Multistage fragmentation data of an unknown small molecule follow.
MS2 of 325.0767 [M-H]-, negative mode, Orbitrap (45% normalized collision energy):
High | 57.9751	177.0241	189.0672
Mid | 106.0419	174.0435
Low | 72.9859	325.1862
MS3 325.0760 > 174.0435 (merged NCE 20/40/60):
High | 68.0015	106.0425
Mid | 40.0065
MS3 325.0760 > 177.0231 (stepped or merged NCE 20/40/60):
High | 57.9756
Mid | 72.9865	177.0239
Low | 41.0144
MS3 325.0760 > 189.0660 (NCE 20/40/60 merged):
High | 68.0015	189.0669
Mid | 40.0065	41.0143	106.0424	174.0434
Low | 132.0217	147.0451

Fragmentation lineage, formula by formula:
C16H13N4O2S- -(C9H8O2)-> C7H5N4S-
Question: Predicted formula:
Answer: C16H14N4O2S
Question: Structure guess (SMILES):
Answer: COc1ccc(CC(=O)Nc2nnc(-c3cccnc3)s2)cc1
Question: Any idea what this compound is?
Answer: EiM08-38386
